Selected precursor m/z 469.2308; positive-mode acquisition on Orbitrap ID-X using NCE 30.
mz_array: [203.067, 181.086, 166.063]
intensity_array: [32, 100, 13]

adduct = [M+H]+
formula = C27H30F2N2O3
fragments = 203.067 C13H9F2+, 181.086 C10H13O3+, 166.063 C9H10O3+
class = Benzene and substituted derivatives / Diphenylmethanes
groups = methoxy; tertiary amine; benzene ring; piperazine; aryl fluoride
smiles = COc1ccc(CN2CCN(C(c3ccc(F)cc3)c3ccc(F)cc3)CC2)c(OC)c1OC
name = lomerizine
